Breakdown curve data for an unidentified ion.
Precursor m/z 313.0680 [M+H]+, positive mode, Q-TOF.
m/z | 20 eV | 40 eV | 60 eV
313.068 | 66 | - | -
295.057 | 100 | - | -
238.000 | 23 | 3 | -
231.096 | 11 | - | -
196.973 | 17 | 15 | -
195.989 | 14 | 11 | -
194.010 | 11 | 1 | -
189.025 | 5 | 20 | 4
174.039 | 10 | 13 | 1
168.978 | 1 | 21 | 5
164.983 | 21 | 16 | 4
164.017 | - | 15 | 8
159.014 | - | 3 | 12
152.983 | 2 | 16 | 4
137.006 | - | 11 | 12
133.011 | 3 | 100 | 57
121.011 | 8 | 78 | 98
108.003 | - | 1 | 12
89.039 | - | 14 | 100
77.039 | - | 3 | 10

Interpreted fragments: 295.057 C13H15N2O2S2+, 238.000 C10H8NO2S2+, 195.989 C8H6NOS2+, 194.010 C9H8NS2+, 174.039 C10H8NS+. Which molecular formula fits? C13H16N2O3S2. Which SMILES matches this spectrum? n1c(C)sc(-c2ccccc2)c1S(=O)(=O)NCC(C)O.
